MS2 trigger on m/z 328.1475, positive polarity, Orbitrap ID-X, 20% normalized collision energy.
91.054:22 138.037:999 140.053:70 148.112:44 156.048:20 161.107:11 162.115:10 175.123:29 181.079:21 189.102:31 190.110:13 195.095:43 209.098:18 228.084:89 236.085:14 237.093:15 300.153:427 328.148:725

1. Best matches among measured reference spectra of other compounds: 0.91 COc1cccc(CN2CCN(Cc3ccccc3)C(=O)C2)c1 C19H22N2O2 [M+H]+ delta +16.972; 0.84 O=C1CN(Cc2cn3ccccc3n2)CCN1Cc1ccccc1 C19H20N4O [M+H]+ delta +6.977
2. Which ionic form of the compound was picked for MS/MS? [M+H]+
3. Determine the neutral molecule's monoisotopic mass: 327.1405
4. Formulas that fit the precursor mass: C17H23ClFNO2 (+0.3 ppm), C10H17N9O4 (-0.4 ppm), C18H21N3OS (-0.9 ppm), C12H24Cl2FN5 (+2.9 ppm), C20H22ClNO (+3.8 ppm); 18 CHNOPSFCl formulas within 5 ppm
5. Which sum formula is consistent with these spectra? C18H21N3OS
6. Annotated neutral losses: CO (carbon monoxide) to 300.153
7. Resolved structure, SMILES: O=C1CN(Cc2csc(C3CC3)n2)CCN1Cc1ccccc1
